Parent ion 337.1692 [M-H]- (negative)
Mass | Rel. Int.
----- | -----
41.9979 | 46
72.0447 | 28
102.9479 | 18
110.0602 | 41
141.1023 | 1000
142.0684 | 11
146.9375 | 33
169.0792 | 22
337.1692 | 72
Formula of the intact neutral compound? C16H26N4O2S
Ion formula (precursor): C16H25N4O2S-
Resolved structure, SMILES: CNC(=O)C1CCCN(C(=O)Nc2sc(C)nc2CC(C)C)C1
MS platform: Orbitrap ID-X
Collision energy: NCE 30
